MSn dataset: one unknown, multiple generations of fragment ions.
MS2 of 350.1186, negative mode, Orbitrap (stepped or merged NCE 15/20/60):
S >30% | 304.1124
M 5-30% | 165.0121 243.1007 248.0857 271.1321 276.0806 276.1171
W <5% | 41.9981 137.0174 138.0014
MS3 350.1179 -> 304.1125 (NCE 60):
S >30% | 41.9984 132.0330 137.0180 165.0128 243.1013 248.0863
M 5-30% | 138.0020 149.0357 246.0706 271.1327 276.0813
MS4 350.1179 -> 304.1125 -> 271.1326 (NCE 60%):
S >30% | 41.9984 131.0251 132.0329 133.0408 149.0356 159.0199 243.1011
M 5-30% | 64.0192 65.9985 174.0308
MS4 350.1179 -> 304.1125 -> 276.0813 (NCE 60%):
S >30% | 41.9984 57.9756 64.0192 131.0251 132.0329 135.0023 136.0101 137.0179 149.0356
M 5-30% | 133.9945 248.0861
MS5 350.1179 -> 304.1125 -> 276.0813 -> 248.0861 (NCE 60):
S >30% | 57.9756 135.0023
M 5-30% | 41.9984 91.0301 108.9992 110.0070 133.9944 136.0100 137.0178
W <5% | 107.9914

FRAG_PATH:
C16H20N3O4S- -(CH2O2)-> C15H18N3O2S- -(HS)-> C15H17N3O2-
C16H20N3O4S- -(CH2O2)-> C15H18N3O2S- -(C2H4)-> C13H14N3O2S- -(CO)-> C12H14N3OS-
Question: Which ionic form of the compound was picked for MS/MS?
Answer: [M+HCOO]-
Question: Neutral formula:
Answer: C15H19N3O2S
Question: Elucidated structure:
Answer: CCC1(CNC(=O)c2cnc3c(c2)NC(=O)CS3)CCC1
